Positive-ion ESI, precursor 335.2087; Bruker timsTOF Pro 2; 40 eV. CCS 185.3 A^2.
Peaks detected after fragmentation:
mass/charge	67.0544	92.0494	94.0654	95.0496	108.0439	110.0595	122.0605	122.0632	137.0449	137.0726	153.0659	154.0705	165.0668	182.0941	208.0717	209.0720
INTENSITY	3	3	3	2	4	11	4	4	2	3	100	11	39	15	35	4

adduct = [M+H]+
neutral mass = 334.2005
precursor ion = C17H27N4O3+
formula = C17H26N4O3
rdbe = 7
groups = urea; pyrrolidine; pyrimidine; long alkyl chain
smiles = c1(C2CCN(C(=O)NC3CCCCCCC3)C2)cc(=O)[nH]c(=O)[nH]1
